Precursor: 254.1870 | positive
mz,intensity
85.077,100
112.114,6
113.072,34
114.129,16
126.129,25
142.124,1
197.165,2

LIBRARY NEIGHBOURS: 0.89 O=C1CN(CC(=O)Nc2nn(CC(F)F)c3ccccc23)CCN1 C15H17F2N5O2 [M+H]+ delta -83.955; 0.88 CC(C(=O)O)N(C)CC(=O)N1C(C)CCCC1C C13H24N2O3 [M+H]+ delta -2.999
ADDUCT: [M+H]+
NEUTRAL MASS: 253.1790
FORMULA: C13H23N3O2
PRECURSOR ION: C13H24N3O2+
SMILES: C1(=O)CN(CC(=O)N2CCC(CC)CC2)CCN1
NAME: 4-[2-(4-ethylpiperidin-1-yl)-2-oxoethyl]piperazin-2-one
INSTRUMENT: Bruker timsTOF Pro 2
COLLISION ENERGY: 40 eV
